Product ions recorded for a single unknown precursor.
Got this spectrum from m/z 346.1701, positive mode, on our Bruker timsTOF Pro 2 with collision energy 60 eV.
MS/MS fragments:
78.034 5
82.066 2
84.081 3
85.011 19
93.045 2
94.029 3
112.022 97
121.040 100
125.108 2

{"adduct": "[M+H]+", "fragments": "121.040 C6H5N2O+; 112.022 C5H6NS+; 94.029 C5H4NO+; 84.081 C5H10N+; 78.034 C5H4N+", "formula": "C17H23N5OS", "groups": "tertiary amine; urea; pyridine; pyrrolidine; thiazole", "smiles": "N(C(=O)N1CCC(CN(C)Cc2scnc2C)C1)c1cccnc1", "name": "3-({methyl[(4-methyl-1,3-thiazol-5-yl)methyl]amino}methyl)-N-(pyridin-3-yl)pyrrolidine-1-carboxamide"}
